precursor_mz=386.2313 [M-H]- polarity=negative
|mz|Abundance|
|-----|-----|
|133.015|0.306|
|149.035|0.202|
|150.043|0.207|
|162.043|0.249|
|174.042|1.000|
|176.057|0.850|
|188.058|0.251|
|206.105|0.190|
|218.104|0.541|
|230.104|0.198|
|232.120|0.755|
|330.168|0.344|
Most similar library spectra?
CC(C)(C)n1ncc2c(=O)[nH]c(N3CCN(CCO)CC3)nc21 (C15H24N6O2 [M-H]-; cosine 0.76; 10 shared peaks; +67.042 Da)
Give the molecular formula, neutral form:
C19H29N7O2
Note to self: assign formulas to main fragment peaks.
232.120 C11H14N5O-, 176.057 C7H6N5O-, 174.042 C7H4N5O-
Annotation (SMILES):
CC(C)(C)n1ncc2c(=O)[nH]c(N3CCN(CC(=O)N4CCCC4)CC3)nc21
Which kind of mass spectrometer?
Bruker timsTOF Pro 2
CE:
60 eV
Collision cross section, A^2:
204.4
